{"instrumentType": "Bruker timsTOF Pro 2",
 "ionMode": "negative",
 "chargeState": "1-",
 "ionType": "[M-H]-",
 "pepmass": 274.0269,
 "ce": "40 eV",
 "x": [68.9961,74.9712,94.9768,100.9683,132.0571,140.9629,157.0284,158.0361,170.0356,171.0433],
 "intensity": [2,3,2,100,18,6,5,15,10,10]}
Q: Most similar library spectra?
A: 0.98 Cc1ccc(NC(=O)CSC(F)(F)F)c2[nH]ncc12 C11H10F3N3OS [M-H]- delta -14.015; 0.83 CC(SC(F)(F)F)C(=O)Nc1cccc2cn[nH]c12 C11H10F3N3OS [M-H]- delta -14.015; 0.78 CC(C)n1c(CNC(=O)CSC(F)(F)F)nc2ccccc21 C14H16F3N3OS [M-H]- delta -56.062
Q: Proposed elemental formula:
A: C10H8F3N3OS
Q: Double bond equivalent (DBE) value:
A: 7
Q: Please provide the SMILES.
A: O=C(CSC(F)(F)F)Nc1cccc2cn[nH]c12
Q: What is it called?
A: N-(1H-indazol-7-yl)-2-[(trifluoromethyl)sulfanyl]acetamide
